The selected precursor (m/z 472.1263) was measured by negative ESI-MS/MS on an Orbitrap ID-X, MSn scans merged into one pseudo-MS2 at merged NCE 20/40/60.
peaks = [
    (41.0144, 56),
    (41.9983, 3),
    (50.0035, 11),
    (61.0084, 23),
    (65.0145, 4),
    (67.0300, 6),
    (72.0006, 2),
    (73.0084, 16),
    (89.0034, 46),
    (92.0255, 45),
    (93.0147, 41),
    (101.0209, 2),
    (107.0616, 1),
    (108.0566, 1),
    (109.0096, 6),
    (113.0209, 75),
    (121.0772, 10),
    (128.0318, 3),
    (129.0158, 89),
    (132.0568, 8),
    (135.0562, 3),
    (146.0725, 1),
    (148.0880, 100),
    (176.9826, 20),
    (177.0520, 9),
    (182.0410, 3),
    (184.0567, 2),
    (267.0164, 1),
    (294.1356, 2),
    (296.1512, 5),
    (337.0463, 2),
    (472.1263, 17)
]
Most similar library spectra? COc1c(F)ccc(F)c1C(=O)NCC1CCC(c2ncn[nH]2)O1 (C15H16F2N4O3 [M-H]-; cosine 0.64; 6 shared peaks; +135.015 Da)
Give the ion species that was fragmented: [M-H]-
Which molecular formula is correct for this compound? C22H21F2N5O3S
Any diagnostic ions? 41.9983 = cyanate
Substructure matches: amide; aniline nitrogen; sulfonamide; benzene ring; piperidine; pyrimidine; aryl fluoride
2D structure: Nc1nccc(C2CCCN(C(=O)c3cccc(NS(=O)(=O)c4ccc(F)c(F)c4)c3)C2)n1
